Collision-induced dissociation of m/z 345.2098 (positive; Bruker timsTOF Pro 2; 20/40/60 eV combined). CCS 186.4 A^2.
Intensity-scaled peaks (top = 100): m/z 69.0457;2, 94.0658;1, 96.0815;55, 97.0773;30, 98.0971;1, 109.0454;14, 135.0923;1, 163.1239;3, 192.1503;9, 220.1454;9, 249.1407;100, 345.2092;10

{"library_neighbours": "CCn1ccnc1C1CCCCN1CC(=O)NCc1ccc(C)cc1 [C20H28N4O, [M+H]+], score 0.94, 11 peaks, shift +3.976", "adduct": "[M+H]+", "formula": "C19H25FN4O", "fragments": "249.1407 C14H18FN2O+, 97.0773 C5H9N2+, 96.0815 C6H10N+", "groups": "amide; tertiary amine; benzene ring; piperidine; imidazole; aryl fluoride", "smiles": "CCn1ccnc1C1CCCCN1CC(=O)NCc1ccc(F)cc1"}
